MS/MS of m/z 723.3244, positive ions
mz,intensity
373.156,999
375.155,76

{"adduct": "[2M+Na]+", "neutral_mass": "350.1664", "formula": "C18H26N2O3S", "fragments": "373.156 C18H26N2NaO3S+", "instrument": "Bruker timsTOF Pro 2", "collision_energy": "60 eV", "ccs": "277.0"}
